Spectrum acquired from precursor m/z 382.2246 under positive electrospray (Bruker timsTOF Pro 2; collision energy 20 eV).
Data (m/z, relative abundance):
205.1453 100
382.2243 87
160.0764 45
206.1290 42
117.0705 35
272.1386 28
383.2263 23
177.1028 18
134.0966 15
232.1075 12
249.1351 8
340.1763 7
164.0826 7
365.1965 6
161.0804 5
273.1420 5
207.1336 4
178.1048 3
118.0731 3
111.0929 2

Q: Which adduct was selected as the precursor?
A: [M+H]+
Q: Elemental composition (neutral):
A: C21H27N5O2
Q: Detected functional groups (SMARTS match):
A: lactam; urea; benzene ring; pyrazole
Q: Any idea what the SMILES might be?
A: CC1c2ccccc2CN1C(=O)NC1CCC(=O)NC1c1ccnn1C(C)C
